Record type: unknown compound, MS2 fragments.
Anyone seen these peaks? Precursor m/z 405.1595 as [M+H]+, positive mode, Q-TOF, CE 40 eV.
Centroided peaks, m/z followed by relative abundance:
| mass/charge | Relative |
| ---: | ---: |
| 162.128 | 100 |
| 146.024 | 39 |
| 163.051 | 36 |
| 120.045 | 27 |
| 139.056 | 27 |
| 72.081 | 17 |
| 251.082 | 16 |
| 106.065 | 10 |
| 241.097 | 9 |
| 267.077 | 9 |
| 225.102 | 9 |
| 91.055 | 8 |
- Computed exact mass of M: 404.1518
- Elemental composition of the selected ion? C19H25N4O4S+
- Top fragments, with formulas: 163.051 C8H7N2O2+; 146.024 C8H4NO2+; 120.045 C7H6NO+
- Give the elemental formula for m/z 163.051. C8H7N2O2+
- The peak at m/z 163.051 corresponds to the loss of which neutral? C11H18N2O2S
- Is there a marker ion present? 91.055 = benzyl/tropylium
- Assigned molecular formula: C19H24N4O4S
- Rings/DBs: 10
- Groups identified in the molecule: amide; sulfonamide; urea; benzene ring
- What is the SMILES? CCN(CC)S(=O)(=O)c1ccc(CNC(=O)c2cccc(NC(N)=O)c2)cc1
- Name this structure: 3-(carbamoylamino)-N-{[4-(diethylsulfamoyl)phenyl]methyl}benzamide
